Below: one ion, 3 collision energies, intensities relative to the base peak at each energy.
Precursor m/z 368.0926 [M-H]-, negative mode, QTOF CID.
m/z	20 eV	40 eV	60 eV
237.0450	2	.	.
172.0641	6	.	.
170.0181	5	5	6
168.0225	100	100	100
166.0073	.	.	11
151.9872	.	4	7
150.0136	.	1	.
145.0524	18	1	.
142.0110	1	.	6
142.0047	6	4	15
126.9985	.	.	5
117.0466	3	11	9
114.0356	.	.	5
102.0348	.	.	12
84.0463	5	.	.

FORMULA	C18H16ClN5O2
SMILES	CC(C(=O)N1CCOc2ccc(Cl)cc21)n1nnc(-c2ccccc2)n1
NAME	1-(6-chloro-3,4-dihydro-2H-1,4-benzoxazin-4-yl)-2-(5-phenyl-2H-1,2,3,4-tetrazol-2-yl)propan-1-one
